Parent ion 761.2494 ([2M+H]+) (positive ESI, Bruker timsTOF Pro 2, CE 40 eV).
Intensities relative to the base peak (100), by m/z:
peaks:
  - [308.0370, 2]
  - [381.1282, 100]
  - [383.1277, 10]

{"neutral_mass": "380.1206", "formula": "C18H21FN2O4S"}
